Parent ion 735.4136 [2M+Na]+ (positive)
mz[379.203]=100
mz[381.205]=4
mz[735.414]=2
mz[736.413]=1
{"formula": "C18H32N2O3S", "instrument": "Bruker timsTOF Pro 2", "collision_energy": "20 eV", "ccs": "256.4"}
